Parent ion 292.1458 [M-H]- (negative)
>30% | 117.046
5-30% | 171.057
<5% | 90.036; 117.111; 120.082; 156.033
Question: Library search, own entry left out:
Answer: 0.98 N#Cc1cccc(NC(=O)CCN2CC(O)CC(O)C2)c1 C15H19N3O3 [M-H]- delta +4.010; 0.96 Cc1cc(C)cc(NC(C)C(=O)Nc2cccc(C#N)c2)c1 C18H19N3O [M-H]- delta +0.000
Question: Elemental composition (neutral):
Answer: C18H19N3O
Question: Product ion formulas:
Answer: 171.057 C10H7N2O-; 117.046 C7H5N2-
Question: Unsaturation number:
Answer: 11
Question: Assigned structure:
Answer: Cc1cccc(NC(C)C(=O)Nc2cccc(C#N)c2)c1C
Question: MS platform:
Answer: Bruker timsTOF Pro 2
Question: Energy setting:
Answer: 40 eV
Question: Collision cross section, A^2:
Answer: 177.8
